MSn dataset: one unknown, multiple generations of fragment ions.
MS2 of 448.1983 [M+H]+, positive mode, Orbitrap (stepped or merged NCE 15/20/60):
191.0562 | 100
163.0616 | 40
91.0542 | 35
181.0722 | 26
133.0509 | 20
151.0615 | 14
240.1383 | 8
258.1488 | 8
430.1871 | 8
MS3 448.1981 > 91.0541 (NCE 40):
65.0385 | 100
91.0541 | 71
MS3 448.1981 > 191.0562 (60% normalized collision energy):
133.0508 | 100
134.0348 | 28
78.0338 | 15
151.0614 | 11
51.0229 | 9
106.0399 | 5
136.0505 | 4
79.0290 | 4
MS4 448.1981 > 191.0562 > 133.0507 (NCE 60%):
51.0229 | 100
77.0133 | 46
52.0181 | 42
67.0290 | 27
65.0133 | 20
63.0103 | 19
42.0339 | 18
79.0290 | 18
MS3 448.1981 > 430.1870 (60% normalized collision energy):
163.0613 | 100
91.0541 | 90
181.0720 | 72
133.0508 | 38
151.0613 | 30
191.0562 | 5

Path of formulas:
C24H26N5O4+ -(C17H19N5O4)-> C7H7+
C24H26N5O4+ -(C16H19NO2)-> C8H7N4O2+ -(C2H2O2)-> C6H5N4+
C24H26N5O4+ -(H2O)-> C24H24N5O3+
{"formula": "C24H25N5O4", "smiles": "c1cccc(CN(CC(O)c2cccc(OC)c2)C(=O)Cn2cnc3c(cnn3C)c2=O)c1"}
